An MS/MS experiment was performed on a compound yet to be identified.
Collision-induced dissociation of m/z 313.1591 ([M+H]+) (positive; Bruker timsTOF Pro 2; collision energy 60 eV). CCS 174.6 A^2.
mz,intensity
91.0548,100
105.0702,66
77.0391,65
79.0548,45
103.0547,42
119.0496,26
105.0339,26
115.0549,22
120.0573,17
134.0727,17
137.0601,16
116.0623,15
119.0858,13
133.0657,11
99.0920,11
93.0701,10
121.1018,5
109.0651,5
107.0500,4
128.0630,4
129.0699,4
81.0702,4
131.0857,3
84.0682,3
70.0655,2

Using [M+H]+, the arithmetic 313.1591 - 1.0073 gives 312.1518 Da for M.
Of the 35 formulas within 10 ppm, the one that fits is C15H24N2O3S (+3.4 ppm, RDBE 5).
Identify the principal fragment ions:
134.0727 C9H10O+, loss of C6H15N2O2S
120.0573 C8H8O+, loss of C7H17N2O2S
119.0496 C8H7O+, loss of C7H18N2O2S
116.0623 C9H8+, loss of C6H17N2O3S
115.0549 C9H7+, loss of C6H18N2O3S
105.0702 C8H9+, loss of C7H16N2O3S
103.0547 C8H7+, loss of C7H18N2O3S
91.0548 C7H7+, loss of C8H18N2O3S
77.0391 C6H5+, loss of C9H20N2O3S; phenyl
Possible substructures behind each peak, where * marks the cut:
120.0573 *Oc1ccc(*)c(C)c1C
119.0496 *Oc1ccc(*)c(C)c1C
105.0702 *c1ccc(*)c(C)c1C
103.0547 *c1ccc(*)c(C)c1C
Our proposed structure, C1CN(S(=O)(=O)c2ccc(OCC)c(C)c2C)CCN1C, matches the formula C15H24N2O3S.
